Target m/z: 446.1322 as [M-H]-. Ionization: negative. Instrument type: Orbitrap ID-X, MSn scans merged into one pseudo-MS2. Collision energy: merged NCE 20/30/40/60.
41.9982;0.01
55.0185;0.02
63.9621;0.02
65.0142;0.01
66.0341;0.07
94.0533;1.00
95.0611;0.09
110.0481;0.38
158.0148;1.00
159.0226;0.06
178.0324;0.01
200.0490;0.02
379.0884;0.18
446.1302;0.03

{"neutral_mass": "447.1399", "formula": "C20H25N5O3S2", "name": "EiM08-39276", "smiles": "Cc1n[nH]c(C)c1S(=O)(=O)N1CCN(C(=O)CC(c2ccsc2)n2cccc2)CC1"}
